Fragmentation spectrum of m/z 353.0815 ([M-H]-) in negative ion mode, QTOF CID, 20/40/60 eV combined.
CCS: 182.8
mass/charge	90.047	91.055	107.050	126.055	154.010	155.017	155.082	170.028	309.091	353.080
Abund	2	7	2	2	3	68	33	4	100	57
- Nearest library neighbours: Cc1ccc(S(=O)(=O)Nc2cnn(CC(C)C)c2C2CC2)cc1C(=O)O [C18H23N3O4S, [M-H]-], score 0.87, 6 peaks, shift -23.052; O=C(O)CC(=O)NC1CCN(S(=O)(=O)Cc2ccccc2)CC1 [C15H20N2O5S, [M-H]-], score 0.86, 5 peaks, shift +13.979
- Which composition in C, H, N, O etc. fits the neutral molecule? C15H18N2O6S
- Fragment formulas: 309.091 C14H17N2O4S-; 170.028 C7H8NO2S-; 155.082 C7H11N2O2-; 155.017 C7H7O2S-; 91.055 C7H7-
- Inferred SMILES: Cc1cc(S(=O)(=O)N2CCC3OCC(=O)NC3C2)ccc1C(=O)O
- Compound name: rac-4-{[(4aR,8aR)-3-oxo-octahydro-2H-pyrido[4,3-b][1,4]oxazin-6-yl]sulfonyl}-2-methylbenzoic acid
